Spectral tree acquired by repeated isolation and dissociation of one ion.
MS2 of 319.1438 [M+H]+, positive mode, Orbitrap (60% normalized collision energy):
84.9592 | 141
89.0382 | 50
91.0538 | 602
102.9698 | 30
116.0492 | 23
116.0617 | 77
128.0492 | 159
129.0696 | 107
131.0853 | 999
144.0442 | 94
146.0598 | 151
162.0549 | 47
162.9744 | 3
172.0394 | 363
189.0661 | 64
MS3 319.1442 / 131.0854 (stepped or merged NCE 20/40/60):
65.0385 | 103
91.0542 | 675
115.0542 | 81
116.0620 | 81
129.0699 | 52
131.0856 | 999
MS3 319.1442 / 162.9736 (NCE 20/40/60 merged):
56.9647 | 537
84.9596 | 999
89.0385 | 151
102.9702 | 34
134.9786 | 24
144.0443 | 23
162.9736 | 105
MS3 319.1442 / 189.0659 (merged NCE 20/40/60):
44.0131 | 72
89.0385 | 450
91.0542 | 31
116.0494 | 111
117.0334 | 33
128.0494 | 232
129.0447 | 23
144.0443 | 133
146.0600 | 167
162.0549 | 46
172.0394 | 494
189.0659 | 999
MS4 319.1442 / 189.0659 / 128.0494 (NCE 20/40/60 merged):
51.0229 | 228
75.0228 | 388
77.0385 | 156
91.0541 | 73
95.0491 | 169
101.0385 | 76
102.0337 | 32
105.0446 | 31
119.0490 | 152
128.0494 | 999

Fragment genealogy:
C20H19N2O2+, minus C10H8N2O2 gives C10H11+
C20H19N2O2+, minus C10H10 gives C10H9N2O2+, minus CH3NO2 gives C9H6N+
FORMULA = C20H18N2O2
SMILES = CC1Cc2ccccc2C1NC(=O)c1c[nH]c(=O)c2ccccc12
